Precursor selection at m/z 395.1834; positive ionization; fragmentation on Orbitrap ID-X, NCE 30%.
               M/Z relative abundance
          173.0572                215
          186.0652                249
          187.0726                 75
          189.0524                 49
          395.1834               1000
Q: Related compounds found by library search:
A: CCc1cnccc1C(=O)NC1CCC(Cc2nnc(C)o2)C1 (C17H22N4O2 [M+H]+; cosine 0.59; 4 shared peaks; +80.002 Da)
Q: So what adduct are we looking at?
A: [M+Na]+
Q: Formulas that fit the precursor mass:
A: C13H30FN4O5P (+1.1 ppm), C22H28O5 (+1.4 ppm), C16H21FN10 (+1.9 ppm), C17H29ClF4N2 (-3.7 ppm); 30 CHNOPSFCl formulas within 5 ppm
Q: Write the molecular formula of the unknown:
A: C22H28O5
Q: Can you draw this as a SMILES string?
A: C=CCc1ccc(OC(C)Cc2cc(OC)c(OC)c(OC)c2)c(OC)c1
